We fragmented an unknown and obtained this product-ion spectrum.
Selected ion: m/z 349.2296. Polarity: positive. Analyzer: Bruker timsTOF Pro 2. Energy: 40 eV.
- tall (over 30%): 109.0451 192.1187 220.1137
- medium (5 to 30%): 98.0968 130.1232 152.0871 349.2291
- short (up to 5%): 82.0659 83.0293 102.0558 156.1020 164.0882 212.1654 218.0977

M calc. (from [M+H]+): 349.2296 - 1.0073 = 348.2223 Da
Formula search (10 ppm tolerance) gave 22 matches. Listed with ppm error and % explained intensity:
C13H29FN8S +1.0 ppm, 34%
C20H29FN2O2 +2.9 ppm, 100%
C13H26F2N8O +7.4 ppm, 37%
C15H32N4O3S +8.1 ppm, 76%
C18H37O2PS -8.2 ppm, 45%
Under C20H29FN2O2, m/z 109.0451 reads as C7H6F+; under C15H32N4O3S it has no valid formula.
With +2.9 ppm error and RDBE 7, C20H29FN2O2 fits the fragments better than the alternatives.
Annotated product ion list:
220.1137 C13H15FNO+, loss of C7H15NO
192.1187 C12H15FN+, loss of C8H15NO2
152.0871 C9H11FN+, loss of C11H19NO2
109.0451 C7H6F+, loss of C13H24N2O2; fluorobenzyl
98.0968 C6H12N+, loss of C14H18FNO2
Fragmentation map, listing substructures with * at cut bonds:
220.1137 *C(=O)C1CCCN(Cc2cccc(F)c2)C1
192.1187 *C1CCCN(Cc2cccc(F)c2)C1
109.0451 *Cc1cccc(F)c1
Output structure COC1CCCN(C(=O)C2CCCN(Cc3cccc(F)c3)C2)CC1, formula C20H29FN2O2.
